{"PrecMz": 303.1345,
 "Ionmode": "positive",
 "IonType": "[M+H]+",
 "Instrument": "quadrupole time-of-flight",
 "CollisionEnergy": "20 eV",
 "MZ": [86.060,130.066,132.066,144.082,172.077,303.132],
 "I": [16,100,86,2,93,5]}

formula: C16H18N2O4
smiles: C1COCC(C(=O)O)N1C(=O)CCc1ccc2[nH]ccc2c1
